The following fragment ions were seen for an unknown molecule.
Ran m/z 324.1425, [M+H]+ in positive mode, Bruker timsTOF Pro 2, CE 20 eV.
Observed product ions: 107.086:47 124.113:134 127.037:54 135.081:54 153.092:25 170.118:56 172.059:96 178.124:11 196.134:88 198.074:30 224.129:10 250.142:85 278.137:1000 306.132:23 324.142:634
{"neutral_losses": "CH2O2 (formic acid (or H2O + CO)) to 278.137", "formula": "C14H20F3NO4", "smiles": "CC(OCC(F)(F)F)C(=O)N1C(C(=O)O)CC2CCCCC21"}
